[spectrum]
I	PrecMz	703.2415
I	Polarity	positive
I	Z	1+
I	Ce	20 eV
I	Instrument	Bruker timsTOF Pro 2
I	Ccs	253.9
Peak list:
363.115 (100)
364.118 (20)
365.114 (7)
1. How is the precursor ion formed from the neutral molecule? [2M+Na]+
2. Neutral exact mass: 340.1257
3. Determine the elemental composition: C16H21FN2O3S
